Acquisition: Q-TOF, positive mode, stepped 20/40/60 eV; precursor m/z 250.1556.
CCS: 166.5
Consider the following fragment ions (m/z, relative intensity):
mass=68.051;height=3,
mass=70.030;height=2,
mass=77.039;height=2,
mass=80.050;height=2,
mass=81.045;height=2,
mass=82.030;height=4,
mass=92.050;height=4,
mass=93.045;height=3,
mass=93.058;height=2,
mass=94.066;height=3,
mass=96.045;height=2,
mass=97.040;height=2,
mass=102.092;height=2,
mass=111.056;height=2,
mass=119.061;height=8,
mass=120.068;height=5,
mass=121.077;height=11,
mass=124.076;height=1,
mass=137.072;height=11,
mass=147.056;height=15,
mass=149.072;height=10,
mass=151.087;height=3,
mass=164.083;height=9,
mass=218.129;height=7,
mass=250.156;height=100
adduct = [M+H]+
formula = C13H19N3O2
smiles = CCC(COC)NC(=O)c1cnc(C2CC2)nc1
